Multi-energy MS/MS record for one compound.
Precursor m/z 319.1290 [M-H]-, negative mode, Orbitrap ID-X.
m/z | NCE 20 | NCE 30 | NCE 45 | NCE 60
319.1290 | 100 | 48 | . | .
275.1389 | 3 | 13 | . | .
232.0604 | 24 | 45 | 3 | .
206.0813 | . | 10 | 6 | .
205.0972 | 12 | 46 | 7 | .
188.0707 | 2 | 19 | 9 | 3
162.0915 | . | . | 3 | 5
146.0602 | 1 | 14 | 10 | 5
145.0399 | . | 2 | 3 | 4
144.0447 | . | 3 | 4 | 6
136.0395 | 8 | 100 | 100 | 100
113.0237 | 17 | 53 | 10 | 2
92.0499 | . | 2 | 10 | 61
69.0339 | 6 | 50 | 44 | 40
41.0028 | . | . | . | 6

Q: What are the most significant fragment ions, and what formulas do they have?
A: 275.1389 C15H19N2O3-, 232.0604 C12H10NO4-, 205.0972 C11H13N2O2-, 188.0707 C11H10NO2-, 146.0602 C9H8NO-, 113.0237 C5H5O3-, 92.0499 C6H6N-, 69.0339 C4H5O-
Q: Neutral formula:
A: C16H20N2O5
Q: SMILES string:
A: O=C(O)CCCC(=O)Nc1ccccc1C(=O)N1CCOCC1
Q: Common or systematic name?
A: 5-[2-(4-morpholinylcarbonyl)anilino]-5-oxopentanoic acid
